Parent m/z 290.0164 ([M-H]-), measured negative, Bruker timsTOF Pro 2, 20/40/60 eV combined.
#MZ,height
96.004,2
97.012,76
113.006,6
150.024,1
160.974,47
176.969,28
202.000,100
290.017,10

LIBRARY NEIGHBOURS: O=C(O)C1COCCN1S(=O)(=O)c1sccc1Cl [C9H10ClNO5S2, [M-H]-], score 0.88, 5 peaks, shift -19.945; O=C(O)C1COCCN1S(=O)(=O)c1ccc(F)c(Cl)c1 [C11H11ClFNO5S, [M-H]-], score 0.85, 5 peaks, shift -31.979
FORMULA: C10H13NO5S2
FRAGMENTS: 202.000 C7H8NO2S2-, 160.974 C5H5O2S2-, 97.012 C5H5S-
GROUPS: carboxylic acid, sulfonamide, morpholine, thiophene
SMILES: Cc1ccc(S(=O)(=O)N2CCOCC2C(=O)O)s1
